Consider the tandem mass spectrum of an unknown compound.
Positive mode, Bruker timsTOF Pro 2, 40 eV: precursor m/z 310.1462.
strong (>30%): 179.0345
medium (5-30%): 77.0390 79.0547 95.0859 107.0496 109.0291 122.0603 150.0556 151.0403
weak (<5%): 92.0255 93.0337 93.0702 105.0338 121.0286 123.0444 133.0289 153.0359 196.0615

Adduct [M+H]+ -> M = 310.1462 - 1.0073 = 309.1389 Da
Taking C16H20FNO4 from the 29 candidates at 10 ppm (+4.2 ppm error, RDBE 7).
Product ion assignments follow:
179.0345 C9H7O4+, loss of C7H14FN
122.0603 C7H8NO+, loss of C9H13FO3
107.0496 C7H7O+, loss of C9H14FNO3
105.0338 C7H5O+, loss of C9H16FNO3; benzoyl
95.0859 C7H11+, loss of C9H10FNO4
79.0547 C6H7+, loss of C10H14FNO4
77.0390 C6H5+, loss of C10H16FNO4; phenyl
Bond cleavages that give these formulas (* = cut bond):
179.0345 *C(=O)c1cccc(OCC(=O)O)c1
122.0603 *NC(=O)c1cccc(*)c1
107.0496 *COc1cccc(*)c1
95.0859 *CC1CCCC(*)C1
Solution: 2-(3-{[(3-fluorocyclohexyl)methyl]carbamoyl}phenoxy)acetic acid (C16H20FNO4), SMILES O=C(O)COc1cccc(C(=O)NCC2CCCC(F)C2)c1.
